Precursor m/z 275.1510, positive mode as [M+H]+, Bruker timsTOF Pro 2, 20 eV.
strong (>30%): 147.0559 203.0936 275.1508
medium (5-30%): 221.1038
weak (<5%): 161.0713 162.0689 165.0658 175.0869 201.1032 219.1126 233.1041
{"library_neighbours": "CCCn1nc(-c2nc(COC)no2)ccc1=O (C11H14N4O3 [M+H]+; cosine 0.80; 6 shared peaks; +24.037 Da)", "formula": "C14H18N4O2", "fragments": "221.1038 C10H13N4O2+; 203.0936 C10H11N4O+; 147.0559 C8H7N2O+", "rdbe": "8", "smiles": "CCC1CN(c2ncccc2-c2nc(C)no2)CCO1"}
